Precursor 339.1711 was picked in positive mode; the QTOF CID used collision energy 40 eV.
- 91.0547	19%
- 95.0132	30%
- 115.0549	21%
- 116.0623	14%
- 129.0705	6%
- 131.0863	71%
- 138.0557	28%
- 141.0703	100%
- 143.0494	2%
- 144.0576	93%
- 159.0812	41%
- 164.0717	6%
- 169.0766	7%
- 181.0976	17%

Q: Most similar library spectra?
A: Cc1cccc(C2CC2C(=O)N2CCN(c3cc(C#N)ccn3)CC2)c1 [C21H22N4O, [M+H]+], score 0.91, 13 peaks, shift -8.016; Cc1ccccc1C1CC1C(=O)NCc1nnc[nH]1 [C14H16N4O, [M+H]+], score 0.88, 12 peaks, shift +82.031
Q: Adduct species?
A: [M+H]+
Q: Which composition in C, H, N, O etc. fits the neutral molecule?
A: C20H22N2O3
Q: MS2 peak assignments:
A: 144.0576 C10H8O+, 141.0703 C11H9+, 131.0863 C10H11+
Q: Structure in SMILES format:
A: Cc1ccccc1C1CC1C(=O)N1CCN(C(=O)c2ccco2)CC1
